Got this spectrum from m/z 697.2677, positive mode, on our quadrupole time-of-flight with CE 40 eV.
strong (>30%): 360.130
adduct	[2M+Na]+
formula	C17H18F3N3O
